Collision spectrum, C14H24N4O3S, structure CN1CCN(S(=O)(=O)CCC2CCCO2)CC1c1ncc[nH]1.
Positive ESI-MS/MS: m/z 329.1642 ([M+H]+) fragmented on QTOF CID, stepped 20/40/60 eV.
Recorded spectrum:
329.165 100 C14H25N4O3S+
97.077 72 C5H9N2+
98.085 59 C5H10N2+
261.128 42 C11H21N2O3S+
197.166 38
69.046 11 C3H5N2+
111.093 5
83.062 4 C4H7N2+
